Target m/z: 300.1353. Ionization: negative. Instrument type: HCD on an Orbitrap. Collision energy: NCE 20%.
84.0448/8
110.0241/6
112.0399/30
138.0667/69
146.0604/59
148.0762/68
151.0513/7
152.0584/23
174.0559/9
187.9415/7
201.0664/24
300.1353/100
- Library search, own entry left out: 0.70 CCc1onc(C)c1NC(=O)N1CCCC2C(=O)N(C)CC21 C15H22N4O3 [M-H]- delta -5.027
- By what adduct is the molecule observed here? [M-H]-
- Which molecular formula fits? C16H19N3O3
- Annotated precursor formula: C16H18N3O3-
- What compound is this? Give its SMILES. CCc1onc(C)c1NC(=O)N1CCc2ccc(O)cc2C1
